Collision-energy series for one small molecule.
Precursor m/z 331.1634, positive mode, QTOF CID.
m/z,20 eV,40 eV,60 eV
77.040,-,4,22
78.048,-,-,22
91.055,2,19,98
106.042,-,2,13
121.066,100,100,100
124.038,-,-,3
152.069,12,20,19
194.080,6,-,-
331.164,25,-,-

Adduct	[M+H]+
Fragments	152.069 C6H9F3N+
Formula	C16H21F3N2O2
Smiles	COc1cccc(CNC2CCC(C(F)(F)F)N(C(C)=O)C2)c1
Name	1-(5-{[(3-methoxyphenyl)methyl]amino}-2-(trifluoromethyl)piperidin-1-yl)ethan-1-one
